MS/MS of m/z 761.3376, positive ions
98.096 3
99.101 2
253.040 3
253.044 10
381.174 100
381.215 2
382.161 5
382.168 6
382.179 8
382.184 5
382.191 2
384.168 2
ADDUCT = [2M+H]+
FORMULA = C21H24N4OS
PRECURSOR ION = C42H49N8O2S2+
FRAGMENTS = 381.174 C21H25N4OS+, 253.044 C14H9N2OS+, 98.096 C6H12N+
GROUPS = amide; tertiary amine; benzene ring; piperidine; thiophene; pyrazole
SMILES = c1csc(-c2nn(-c3ccccc3)cc2C(=O)N(C)C2CCN(C)CC2)c1
INSTRUMENT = Bruker timsTOF Pro 2
COLLISION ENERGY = 40 eV
CCS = 280.2
